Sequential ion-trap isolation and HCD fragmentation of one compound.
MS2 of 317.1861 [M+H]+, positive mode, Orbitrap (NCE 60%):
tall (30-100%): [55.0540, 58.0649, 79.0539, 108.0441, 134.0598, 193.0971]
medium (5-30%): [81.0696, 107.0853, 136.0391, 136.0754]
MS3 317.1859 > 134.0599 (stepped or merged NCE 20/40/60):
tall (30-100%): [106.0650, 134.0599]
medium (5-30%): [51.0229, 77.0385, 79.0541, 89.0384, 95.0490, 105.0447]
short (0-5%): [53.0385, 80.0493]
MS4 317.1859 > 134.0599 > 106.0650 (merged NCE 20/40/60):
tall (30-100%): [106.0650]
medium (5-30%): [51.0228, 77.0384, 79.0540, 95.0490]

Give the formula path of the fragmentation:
C18H25N2O3+ -(C10H17NO2)-> C8H8NO+ -(CO)-> C7H8N+
1. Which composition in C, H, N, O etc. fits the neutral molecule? C18H24N2O3
2. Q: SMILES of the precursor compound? CN1CCOc2ccc(NC(=O)CCC3CCCC3)cc2C1=O
